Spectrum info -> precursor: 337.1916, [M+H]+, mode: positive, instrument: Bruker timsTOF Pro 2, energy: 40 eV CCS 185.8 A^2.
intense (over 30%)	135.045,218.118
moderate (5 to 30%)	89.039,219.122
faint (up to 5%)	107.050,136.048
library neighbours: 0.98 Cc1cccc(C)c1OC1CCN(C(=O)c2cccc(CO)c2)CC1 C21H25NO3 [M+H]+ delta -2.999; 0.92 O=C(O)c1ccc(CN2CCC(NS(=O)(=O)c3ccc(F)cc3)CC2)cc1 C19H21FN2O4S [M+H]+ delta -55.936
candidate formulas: C14H24N8S (-0.4 ppm), C21H24N2O2 (+1.6 ppm), C18H25FN2O3 (-1.8 ppm), C17H30ClFO3 (-7.2 ppm), C18H25F5 (-9.9 ppm); 31 CHNOPSFCl formulas within 10 ppm
formula: C21H24N2O2
fragments: 218.118 C13H16NO2+, 135.045 C8H7O2+, 107.050 C7H7O+, 89.039 C7H5+
name: (3-{2-[(2,3-dihydro-1H-indol-1-yl)methyl]pyrrolidine-1-carbonyl}phenyl)methanol
smiles: O=C(c1cccc(CO)c1)N1CCCC1CN1CCc2ccccc21
